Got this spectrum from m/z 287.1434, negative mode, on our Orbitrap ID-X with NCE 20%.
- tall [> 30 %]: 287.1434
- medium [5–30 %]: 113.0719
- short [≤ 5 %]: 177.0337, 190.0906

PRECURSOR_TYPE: [M-H]-. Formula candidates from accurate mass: C13H24N2O3S (-0.3 ppm), C11H18F2N6O (-1.2 ppm), C21H20O (-2.6 ppm); 8 CHNOPSFCl formulas within 5 ppm. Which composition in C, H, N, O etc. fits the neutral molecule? C13H24N2O3S. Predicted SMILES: O=C1CC(CNS(=O)(=O)CCC2CCCCC2)CN1.
